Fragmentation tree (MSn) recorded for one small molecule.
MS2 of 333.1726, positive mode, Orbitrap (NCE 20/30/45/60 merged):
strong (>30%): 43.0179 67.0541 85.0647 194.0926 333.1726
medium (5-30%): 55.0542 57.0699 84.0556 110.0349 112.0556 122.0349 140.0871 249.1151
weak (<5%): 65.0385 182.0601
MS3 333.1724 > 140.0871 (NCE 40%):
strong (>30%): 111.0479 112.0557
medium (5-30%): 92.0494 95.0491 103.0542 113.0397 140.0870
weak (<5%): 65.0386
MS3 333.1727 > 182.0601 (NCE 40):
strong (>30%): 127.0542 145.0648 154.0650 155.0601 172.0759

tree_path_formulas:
C17H22FN4O2+ -(C9H11N3O2)-> C8H11FN+
adduct: [M+H]+
formula: C17H21FN4O2
smiles: c1(NC(=O)Nc2cnn(CC3CCCO3)c2)ccc(CC)c(F)c1
